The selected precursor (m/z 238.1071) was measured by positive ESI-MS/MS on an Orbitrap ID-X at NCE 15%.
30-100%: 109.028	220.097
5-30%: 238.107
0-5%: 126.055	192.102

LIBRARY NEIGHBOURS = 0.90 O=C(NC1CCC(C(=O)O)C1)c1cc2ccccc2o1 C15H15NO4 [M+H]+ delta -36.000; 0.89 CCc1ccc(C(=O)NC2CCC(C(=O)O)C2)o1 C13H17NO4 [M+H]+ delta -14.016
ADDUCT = [M+H]+
FORMULA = C12H15NO4
SMILES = Cc1ccoc1C(=O)NC1CCC(C(=O)O)C1
